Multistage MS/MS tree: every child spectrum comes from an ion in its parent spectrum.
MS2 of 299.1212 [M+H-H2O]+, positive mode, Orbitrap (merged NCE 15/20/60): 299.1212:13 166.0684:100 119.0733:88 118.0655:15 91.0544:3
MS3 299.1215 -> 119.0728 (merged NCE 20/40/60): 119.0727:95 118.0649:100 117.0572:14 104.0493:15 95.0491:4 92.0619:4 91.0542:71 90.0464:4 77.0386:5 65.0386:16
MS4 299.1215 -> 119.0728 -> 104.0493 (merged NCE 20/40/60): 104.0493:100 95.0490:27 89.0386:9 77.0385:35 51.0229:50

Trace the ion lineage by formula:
C17H19N2OS+ -(C9H10NOS)-> C8H9N+ -(CH3)-> C7H6N+
Q: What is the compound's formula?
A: C17H20N2O2S
Q: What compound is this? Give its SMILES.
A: CSc1ccc(C(O)CNC(=O)Nc2ccccc2C)cc1
